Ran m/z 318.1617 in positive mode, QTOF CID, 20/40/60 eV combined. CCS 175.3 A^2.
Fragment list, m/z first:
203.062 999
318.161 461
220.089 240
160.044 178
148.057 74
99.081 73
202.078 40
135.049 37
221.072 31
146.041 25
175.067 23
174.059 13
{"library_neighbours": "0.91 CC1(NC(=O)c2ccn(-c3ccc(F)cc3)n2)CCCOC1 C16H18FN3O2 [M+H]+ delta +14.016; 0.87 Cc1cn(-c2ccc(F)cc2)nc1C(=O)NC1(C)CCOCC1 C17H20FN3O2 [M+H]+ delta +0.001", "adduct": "[M+H]+", "candidate_formulas": "C8H22F2N7O2P (+1.1 ppm), C17H20FN3O2 (+1.5 ppm), C10H25F2N5S2 (+7.8 ppm); 30 CHNOPSFCl formulas within 10 ppm", "formula": "C17H20FN3O2", "precursor_ion": "C17H21FN3O2+", "fragments": "220.089 C11H11FN3O+, 203.062 C11H8FN2O+, 202.078 C11H9FN3+, 160.044 C9H5FN2+, 99.081 C6H11O+", "groups": "amide, benzene ring, pyrazole, aryl fluoride", "smiles": "n1c(C(=O)NC2(CC)CCOC2)ccn1-c1ccc(F)cc1C"}
